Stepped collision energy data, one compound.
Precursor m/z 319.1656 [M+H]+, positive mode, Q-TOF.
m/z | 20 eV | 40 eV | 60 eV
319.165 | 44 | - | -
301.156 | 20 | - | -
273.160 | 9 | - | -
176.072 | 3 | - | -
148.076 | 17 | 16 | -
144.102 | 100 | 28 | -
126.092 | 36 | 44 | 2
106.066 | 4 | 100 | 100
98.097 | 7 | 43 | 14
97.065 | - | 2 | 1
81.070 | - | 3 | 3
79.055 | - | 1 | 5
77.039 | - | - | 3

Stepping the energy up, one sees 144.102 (C7H14NO2+) lose its lead to 106.066 (C7H8N+).
{"formula": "C17H22N2O4", "smiles": "N1(C(=O)Cc2ccc(NC(C)=O)cc2)CC(C(=O)O)CCC1C"}
